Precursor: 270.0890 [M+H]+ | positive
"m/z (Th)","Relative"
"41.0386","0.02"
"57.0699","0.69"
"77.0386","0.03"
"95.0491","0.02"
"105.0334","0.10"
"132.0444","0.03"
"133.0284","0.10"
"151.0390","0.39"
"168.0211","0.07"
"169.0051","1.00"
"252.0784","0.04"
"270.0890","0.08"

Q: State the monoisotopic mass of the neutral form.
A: 269.0819
Q: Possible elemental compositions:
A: C13H16ClNO3 (-0.5 ppm), C8H13F2N3O5 (-2.2 ppm), C9H14F3N3OS (+2.8 ppm); 13 CHNOPSFCl formulas within 5 ppm
Q: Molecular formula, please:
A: C13H16ClNO3
Q: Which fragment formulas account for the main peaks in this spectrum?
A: 252.0784 C13H15ClNO2+; 169.0051 C8H6ClO2+; 168.0211 C8H7ClNO+; 133.0284 C8H5O2+; 105.0334 C7H5O+; 57.0699 C4H9+
Q: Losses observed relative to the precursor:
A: H2O (water) to 252.0784
Q: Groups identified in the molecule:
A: carboxylic acid, amide, benzene ring, aryl chloride
Q: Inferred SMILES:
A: CC(C)(C)C(=O)NCc1ccc(Cl)c(C(=O)O)c1
Q: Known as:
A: 2-chloro-5-[(2,2-dimethylpropanamido)methyl]benzoic acid
Q: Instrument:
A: Orbitrap ID-X
Q: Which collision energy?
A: NCE 45
